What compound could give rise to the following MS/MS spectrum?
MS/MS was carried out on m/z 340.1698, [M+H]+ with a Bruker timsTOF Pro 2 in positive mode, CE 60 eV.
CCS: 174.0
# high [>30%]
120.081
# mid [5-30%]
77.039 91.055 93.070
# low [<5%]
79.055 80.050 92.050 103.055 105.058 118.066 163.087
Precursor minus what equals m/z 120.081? C8H16N2O3S
Molecular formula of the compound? C16H25N3O3S
Does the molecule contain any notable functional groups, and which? urea; pyridine
Resolved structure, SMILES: Cc1ccc(CNC(=O)N2CCC(C)(C)S(=O)(=O)CC2)nc1C
